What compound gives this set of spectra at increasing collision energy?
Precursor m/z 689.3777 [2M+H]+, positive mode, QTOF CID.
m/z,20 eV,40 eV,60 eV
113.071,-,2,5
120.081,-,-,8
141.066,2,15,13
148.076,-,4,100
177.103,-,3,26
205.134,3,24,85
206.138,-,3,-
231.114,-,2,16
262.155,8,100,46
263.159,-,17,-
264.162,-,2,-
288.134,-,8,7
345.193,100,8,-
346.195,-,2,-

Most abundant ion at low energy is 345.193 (C18H25N4O3+); at high energy it is 148.076 (C9H10NO+).
Deduce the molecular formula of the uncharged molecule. C18H24N4O3. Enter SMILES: CNC(=O)c1ccc(CN(C(=O)CNC(=O)NC2CC2)C2CC2)cc1.
